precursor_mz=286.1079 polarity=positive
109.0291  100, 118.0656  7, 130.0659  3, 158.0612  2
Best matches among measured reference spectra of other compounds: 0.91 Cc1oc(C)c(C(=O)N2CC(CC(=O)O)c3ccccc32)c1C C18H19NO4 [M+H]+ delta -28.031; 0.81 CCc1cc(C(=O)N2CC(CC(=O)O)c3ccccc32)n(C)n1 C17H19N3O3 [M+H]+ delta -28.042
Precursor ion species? [M+H]+
Formulas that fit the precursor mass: C16H15NO4 (+1.8 ppm), C14H20FNS2 (-5.2 ppm), C6H17Cl2N9 (+7.8 ppm); 31 CHNOPSFCl formulas within 10 ppm
Which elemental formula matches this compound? C16H15NO4
Formula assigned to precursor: C16H16NO4+
m/z 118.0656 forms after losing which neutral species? C8H8O4
Q: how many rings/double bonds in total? 10
Identify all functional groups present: carboxylic acid; amide; benzene ring; furan
Structural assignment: Cc1ccc(C(=O)N2CC(CC(=O)O)c3ccccc32)o1
MS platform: Bruker timsTOF Pro 2
Energy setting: 40 eV
Collision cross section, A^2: 162.1
